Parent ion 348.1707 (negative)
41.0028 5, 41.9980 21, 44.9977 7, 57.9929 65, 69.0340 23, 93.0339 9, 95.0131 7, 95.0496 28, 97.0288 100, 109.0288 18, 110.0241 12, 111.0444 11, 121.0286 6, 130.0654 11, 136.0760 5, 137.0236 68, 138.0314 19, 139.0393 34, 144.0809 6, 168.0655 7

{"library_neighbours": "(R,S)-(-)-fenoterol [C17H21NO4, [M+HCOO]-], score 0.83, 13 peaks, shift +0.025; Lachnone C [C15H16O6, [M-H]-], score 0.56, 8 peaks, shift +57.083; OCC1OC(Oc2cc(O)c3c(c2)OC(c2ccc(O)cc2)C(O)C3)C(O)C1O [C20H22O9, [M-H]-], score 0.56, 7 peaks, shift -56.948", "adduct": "[M-H]-", "formula": "C21H23N3O2", "fragments": "144.0809 C10H10N-; 130.0654 C9H8N-; 57.9929 CNO2-; 44.9977 CHO2-; 41.9980 CNO-", "class": "Indoles and derivatives / Tryptamines and derivatives", "smiles": "c1cc(CNCCc2c(C)[nH]c3ccccc23)ccc1C=CC(=O)NO", "name": "Panobinostat", "instrument": "Orbitrap ID-X", "collision_energy": "60% (normalized)"}
